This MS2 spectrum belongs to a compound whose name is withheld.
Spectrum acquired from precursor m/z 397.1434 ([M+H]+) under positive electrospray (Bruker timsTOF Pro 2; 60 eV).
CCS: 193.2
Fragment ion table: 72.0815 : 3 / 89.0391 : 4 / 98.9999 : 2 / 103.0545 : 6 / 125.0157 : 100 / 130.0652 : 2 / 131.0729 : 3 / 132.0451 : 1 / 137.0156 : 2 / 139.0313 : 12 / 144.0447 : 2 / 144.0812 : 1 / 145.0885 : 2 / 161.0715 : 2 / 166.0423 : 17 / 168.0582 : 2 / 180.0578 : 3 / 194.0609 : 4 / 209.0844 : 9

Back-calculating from [M+H]+, 397.1434 - 1.0073 yields a neutral mass of 396.1361 Da.
Formula: C21H21ClN4O2, +2.1 ppm, RDBE 13 (one of 159 candidates at 10 ppm).
Formulas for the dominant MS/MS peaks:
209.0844 C11H14ClN2+, loss of C10H8N2O2
166.0423 C9H9ClN+, loss of C12H13N3O2
139.0313 C8H8Cl+, loss of C13H14N4O2
125.0157 C7H6Cl+, loss of C14H16N4O2; chlorobenzyl
103.0545 C8H7+, loss of C13H15ClN4O2
89.0391 C7H5+, loss of C14H17ClN4O2
Pieces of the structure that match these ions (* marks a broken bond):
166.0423 *CCN(*)Cc1ccc(Cl)cc1
125.0157 *Cc1ccc(Cl)cc1
89.0391 *Cc1ccc(*)cc1
Result: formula C21H21ClN4O2, SMILES N1(Cc2ccc(Cl)cc2)CCN(Cc2nc3ccccc3c(=O)n2C)CC1=O
